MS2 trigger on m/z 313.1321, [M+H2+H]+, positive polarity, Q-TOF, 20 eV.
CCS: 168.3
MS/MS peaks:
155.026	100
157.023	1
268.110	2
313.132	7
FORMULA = C15H19ClN2O3
SMILES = C(=O)(c1ccc(Cl)cc1OCC)N1CCNC(=O)CC1C
